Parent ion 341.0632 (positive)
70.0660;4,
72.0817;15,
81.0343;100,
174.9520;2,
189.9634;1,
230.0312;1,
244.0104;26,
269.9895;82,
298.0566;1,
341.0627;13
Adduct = [M+H]+
Formula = C14H16N2O4S2
Fragments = 269.9895 C10H8NO4S2+, 244.0104 C9H10NO3S2+, 81.0343 C5H5O+, 72.0817 C4H10N+, 70.0660 C4H8N+
Diagnostic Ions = 70.0660 = pyrrolinium (proline/pyrrolidine immonium)
Rdbe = 8
Name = N-[(furan-3-yl)methyl]-3-(pyrrolidine-1-sulfonyl)thiophene-2-carboxamide
Smiles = O=C(NCc1ccoc1)c1sccc1S(=O)(=O)N1CCCC1
Instrument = Bruker timsTOF Pro 2
Collision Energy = 20 eV
Ccs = 173.4
